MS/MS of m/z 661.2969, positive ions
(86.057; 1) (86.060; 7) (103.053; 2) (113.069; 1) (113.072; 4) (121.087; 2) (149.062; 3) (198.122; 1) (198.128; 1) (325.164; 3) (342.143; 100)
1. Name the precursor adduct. [2M+Na]+
2. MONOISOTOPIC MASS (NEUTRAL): 319.1532
3. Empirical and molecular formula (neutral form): C16H21N3O4
4. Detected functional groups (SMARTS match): amide, morpholine, furan
5. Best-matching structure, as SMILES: c1ccoc1CCC(=O)N1CCOCC1c1nnc(C(C)C)o1
6. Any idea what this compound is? 3-(furan-2-yl)-1-{3-[5-(propan-2-yl)-1,3,4-oxadiazol-2-yl]morpholin-4-yl}propan-1-one
7. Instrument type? Bruker timsTOF Pro 2
8. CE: 60 eV
9. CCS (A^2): 244.5
